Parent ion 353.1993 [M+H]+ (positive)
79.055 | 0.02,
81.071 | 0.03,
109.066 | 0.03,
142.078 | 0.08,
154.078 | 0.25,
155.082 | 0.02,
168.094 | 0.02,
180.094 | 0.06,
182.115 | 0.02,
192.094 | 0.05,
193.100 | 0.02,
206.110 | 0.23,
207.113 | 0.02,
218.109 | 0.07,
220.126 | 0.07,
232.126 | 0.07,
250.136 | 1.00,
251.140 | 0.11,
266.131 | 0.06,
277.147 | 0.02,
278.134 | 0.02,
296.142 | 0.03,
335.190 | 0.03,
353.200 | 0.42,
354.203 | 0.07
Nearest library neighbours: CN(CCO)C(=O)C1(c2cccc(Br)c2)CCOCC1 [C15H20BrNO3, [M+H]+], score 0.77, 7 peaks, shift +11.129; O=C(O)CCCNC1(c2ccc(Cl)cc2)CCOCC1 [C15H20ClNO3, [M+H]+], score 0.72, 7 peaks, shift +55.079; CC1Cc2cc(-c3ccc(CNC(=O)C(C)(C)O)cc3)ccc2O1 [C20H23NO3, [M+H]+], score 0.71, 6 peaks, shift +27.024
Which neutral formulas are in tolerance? C16H32O6S (+0.2 ppm), C17H25FN4O3 (+2.7 ppm), C14H30Cl2N6 (+3.2 ppm), C12H26ClFN8O (+5.1 ppm), C15H24F4N4O (+9.7 ppm); 39 CHNOPSFCl formulas within 10 ppm
Molecular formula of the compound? C17H25FN4O3
Calculate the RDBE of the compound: 7
SMILES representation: CCc1ncnc(N2CC3COCCC3(C(=O)NCCCO)C2)c1F
Instrument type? Bruker timsTOF Pro 2
CE: 40 eV
CCS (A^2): 185.4
